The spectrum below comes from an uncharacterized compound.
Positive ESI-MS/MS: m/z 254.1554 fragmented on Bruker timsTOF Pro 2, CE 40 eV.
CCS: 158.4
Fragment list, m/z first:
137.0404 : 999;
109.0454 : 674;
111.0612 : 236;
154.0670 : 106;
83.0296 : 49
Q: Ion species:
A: [M+H]+
Q: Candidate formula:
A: C14H20FNO2
Q: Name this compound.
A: 4-fluoro-N-(1-hydroxy-2-methylpentan-2-yl)-2-methylbenzamide
Q: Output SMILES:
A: c1cc(F)cc(C)c1C(=O)NC(C)(CO)CCC
